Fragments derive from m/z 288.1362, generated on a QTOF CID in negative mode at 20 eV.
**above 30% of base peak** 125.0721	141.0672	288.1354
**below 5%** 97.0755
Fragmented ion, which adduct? [M-H]-. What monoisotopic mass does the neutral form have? 289.1426. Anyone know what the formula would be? C15H19N3O3. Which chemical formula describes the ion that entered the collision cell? C15H18N3O3-. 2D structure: CCOc1ccc(-c2nonc2NC(=O)CC(C)C)cc1.
